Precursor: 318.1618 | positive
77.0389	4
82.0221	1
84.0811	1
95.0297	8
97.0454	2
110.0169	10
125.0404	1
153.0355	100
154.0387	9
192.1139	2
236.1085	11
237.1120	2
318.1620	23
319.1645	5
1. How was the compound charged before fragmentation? [M+H]+
2. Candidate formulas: C18H24NO2P (+0.2 ppm), C17H20FN3O2 (+1.8 ppm), C20H19N3O (+5.4 ppm), C11H22F3N3O4 (-5.4 ppm); 29 CHNOPSFCl formulas within 10 ppm
3. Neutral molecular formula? C17H20FN3O2
4. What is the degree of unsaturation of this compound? 9
5. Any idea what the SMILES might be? COc1ccc(C(=O)N2CCCC(n3cc(C)cn3)C2)c(F)c1
6. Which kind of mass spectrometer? Bruker timsTOF Pro 2
7. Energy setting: 20/40/60 eV combined
8. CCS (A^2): 171.8
